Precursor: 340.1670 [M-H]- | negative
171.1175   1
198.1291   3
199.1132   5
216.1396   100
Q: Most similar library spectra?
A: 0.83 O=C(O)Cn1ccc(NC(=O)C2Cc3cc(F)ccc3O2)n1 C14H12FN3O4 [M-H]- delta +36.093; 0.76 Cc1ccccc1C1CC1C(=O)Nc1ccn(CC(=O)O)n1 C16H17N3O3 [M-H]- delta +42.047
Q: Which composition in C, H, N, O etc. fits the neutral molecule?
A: C19H23N3O3
Q: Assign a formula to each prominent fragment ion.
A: 216.1396 C14H18NO-, 199.1132 C14H15O-, 198.1291 C14H16N-
Q: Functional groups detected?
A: carboxylic acid, amide, benzene ring, pyrazole
Q: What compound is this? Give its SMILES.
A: CC1(C)CCC(CC(=O)Nc2ccn(CC(=O)O)n2)c2ccccc21
Q: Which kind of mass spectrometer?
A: Bruker timsTOF Pro 2
Q: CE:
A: 40 eV
Q: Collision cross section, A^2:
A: 186.4
